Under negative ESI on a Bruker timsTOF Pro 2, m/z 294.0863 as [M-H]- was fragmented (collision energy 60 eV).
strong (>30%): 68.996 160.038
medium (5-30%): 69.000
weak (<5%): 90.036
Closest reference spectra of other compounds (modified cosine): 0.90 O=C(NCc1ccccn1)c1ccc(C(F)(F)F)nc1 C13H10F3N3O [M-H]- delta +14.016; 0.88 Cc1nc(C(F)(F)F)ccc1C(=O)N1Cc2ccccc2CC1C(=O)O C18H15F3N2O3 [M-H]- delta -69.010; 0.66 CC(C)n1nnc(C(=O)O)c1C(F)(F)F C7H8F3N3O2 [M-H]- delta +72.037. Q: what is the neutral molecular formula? C14H12F3N3O. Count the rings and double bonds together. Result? 9. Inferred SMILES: Cc1nc(C(F)(F)F)ccc1C(=O)NCc1ccccn1.
